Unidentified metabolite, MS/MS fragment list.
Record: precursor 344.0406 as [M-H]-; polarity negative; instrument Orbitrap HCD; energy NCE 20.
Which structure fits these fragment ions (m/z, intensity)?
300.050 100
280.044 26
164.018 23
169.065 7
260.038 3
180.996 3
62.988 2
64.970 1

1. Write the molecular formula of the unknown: C14H13F2NO5S
2. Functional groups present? carboxylic acid, sulfonamide, benzene ring, piperidine, furan
3. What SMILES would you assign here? O=C(O)C1CN(S(=O)(=O)c2cc3ccccc3o2)CCC1(F)F
